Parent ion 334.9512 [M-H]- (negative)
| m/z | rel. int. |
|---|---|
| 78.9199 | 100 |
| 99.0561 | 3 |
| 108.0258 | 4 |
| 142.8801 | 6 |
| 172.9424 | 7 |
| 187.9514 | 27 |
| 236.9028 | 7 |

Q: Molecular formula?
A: C10H10BrFN2O3S
Q: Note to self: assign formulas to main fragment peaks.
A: 236.9028 C6H3BrFO2S-; 172.9424 C6H3BrF-; 99.0561 C4H7N2O-; 78.9199 Br-
Q: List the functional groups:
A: amide; sulfonamide; benzene ring; aryl fluoride; aryl bromide
Q: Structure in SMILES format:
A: NC(=O)C1(NS(=O)(=O)c2cc(F)ccc2Br)CC1
Q: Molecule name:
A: 1-(2-bromo-5-fluorobenzenesulfonamido)cyclopropane-1-carboxamide
Q: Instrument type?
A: Bruker timsTOF Pro 2
Q: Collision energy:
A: 40 eV
Q: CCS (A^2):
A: 155.7
